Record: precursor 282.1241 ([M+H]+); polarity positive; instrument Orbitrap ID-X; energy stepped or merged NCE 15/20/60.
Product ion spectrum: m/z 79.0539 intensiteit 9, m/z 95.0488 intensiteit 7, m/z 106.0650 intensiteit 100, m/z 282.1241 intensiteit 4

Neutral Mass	281.1164
Precursor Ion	C16H16N3O2+
Formula	C16H15N3O2
Smiles	O=C1CN(C(=O)CNc2ccccc2)c2ccccc2N1
